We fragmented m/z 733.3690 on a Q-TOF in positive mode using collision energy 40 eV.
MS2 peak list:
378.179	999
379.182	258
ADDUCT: [2M+Na]+
FORMULA: C20H25N3O3
FRAGMENTS: 378.179 C20H25N3NaO3+
